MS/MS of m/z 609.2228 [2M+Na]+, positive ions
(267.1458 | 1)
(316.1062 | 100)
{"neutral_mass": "293.1164", "formula": "C17H15N3O2", "fragments": "316.1062 C17H15N3NaO2+", "instrument": "Bruker timsTOF Pro 2", "collision_energy": "40 eV", "ccs": "292.2"}
